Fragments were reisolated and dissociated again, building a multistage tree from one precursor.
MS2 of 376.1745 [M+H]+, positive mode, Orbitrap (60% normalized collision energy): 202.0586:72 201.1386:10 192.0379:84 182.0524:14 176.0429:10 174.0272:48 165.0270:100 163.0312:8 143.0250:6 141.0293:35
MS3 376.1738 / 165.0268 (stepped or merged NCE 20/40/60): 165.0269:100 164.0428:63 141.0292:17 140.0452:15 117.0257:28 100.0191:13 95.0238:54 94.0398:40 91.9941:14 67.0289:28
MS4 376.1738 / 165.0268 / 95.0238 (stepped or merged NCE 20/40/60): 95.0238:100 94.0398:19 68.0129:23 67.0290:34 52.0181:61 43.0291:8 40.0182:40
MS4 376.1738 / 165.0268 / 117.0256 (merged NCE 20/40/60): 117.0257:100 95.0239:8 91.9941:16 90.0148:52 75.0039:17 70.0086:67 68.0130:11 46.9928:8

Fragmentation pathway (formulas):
C19H21F3N5+, minus C11H18FN3 gives C8H3F2N2+, minus C4 gives C4H3F2N2+
Q: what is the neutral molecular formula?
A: C19H20F3N5
Q: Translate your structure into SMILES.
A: CC(C)(C)c1nc2ccccc2n1C1CN(c2nccc(C(F)(F)F)n2)C1
